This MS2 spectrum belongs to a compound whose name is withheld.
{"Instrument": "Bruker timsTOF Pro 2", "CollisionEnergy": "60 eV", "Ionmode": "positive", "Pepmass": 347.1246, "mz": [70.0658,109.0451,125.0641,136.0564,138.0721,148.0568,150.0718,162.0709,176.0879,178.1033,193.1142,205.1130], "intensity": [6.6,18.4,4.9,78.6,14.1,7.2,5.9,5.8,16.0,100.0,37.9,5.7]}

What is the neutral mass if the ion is [M+H]+? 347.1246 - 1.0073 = 346.1173 Da.
Taking C15H20F2N2O3S from the 87 candidates at 10 ppm (+3.0 ppm error, RDBE 6).
Proposed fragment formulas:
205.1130 C12H14FN2+, loss of C3H7FO3S
162.0709 C10H9FN+, loss of C5H12FNO3S
150.0718 C9H9FN+, loss of C6H12FNO3S
109.0451 C7H6F+, loss of C8H15FN2O3S; fluorobenzyl
70.0658 C4H8N+, loss of C11H13F2NO3S
This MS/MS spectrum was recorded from C1(NS(=O)(=O)CCCF)CCCN(c2cc(C)ccc2F)C1=O, which has the formula C15H20F2N2O3S.
